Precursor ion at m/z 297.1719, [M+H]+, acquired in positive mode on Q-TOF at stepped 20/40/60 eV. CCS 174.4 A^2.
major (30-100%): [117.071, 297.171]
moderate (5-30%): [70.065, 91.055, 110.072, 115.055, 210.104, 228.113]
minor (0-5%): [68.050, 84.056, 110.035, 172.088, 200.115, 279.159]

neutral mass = 296.1637
fragments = 279.159 C17H19N4+, 228.113 C13H14N3O+, 210.104 C13H12N3+, 117.071 C9H9+, 115.055 C9H7+, 110.072 C5H8N3+, 91.055 C7H7+, 70.065 C4H8N+
formula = C17H20N4O
groups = amide; secondary amine; benzene ring; pyrrolidine; pyrazole
smiles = O=C(Nc1ccn(C2CCNC2)n1)C1(c2ccccc2)CC1
name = 1-phenyl-N-[1-(pyrrolidin-3-yl)-1H-pyrazol-3-yl]cyclopropane-1-carboxamide
